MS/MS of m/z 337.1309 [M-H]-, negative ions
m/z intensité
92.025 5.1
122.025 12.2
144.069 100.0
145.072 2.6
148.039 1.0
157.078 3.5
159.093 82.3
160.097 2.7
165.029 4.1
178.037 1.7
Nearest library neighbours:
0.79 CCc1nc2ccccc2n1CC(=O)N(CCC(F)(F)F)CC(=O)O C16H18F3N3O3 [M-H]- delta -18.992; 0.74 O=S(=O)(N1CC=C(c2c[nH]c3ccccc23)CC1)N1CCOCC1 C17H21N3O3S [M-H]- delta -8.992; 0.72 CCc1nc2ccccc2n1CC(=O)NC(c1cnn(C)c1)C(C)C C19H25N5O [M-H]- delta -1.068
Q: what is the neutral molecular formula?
C18H18N4O3
Which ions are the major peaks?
165.029 C7H5N2O3-, 159.093 C10H11N2-, 157.078 C10H9N2-, 122.025 C6H4NO2-
What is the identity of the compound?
N-[2-(1,5-dimethyl-1H-1,3-benzodiazol-2-yl)ethyl]-4-nitrobenzamide
Annotation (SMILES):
Cc1ccc2c(c1)nc(CCNC(=O)c1ccc([N+](=O)[O-])cc1)n2C
Which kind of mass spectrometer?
Bruker timsTOF Pro 2
CE:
40 eV
CCS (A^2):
186.3
